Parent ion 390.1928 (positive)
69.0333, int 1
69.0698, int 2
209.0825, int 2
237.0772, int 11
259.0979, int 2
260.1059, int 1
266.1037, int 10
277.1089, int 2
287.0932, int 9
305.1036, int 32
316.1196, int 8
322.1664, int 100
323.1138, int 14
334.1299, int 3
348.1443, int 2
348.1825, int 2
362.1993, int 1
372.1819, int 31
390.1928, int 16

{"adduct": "[M+H]+", "candidate_formulas": "C22H23N5O2 (+0.9 ppm), C14H33ClN3O5P (+2.3 ppm), C20H28N3O3P (-3.4 ppm), C14H27F4N5OS (-4.4 ppm), C13H30Cl2FN7O (-4.5 ppm); 40 CHNOPSFCl formulas within 5 ppm", "formula": "C22H23N5O2", "neutral_losses": "H2O (water) to 372.1819", "class": "Organoheterocyclic compounds > Pyridines and derivatives > Phenylpyridines", "smiles": "c1(NC(=O)C2CC2)nc2cccc(-c3ccc(C(=O)N4CC(C)(C)C4)cc3)n2n1", "name": "Solcitinib", "instrument": "Orbitrap ID-X", "collision_energy": "NCE 45%"}
